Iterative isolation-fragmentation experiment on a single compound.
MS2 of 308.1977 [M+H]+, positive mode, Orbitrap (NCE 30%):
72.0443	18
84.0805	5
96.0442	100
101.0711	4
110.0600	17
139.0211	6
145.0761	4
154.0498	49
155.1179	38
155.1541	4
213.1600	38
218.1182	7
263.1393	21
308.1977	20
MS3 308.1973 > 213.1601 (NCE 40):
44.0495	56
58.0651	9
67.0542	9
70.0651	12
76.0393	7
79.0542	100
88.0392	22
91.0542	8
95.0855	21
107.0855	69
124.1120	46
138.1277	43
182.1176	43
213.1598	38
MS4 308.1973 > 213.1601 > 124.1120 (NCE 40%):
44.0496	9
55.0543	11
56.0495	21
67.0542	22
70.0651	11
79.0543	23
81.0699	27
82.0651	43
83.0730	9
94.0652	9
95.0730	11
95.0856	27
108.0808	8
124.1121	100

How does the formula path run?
C16H26N3O3+ -(C5H5NO)-> C11H21N2O2+ -(C3H7NO2)-> C8H14N+
{"formula": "C16H25N3O3", "smiles": "o1c(C)cnc1COCC(=O)N1CCC2(CCCN2C)CC1"}
